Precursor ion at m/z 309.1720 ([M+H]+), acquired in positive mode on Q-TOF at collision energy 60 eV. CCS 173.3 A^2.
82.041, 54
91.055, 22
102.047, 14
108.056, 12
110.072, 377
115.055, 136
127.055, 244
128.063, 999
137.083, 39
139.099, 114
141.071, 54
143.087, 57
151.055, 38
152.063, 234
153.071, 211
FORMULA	C18H20N4O
PRECURSOR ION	C18H21N4O+
RDBE	11
SMILES	O=C(C1CC12CCc1ccccc12)N1CCC(c2nnc[nH]2)C1
NAME	3-[1-({2',3'-dihydrospiro[cyclopropane-1,1'-inden]-3-yl}carbonyl)pyrrolidin-3-yl]-4H-1,2,4-triazole
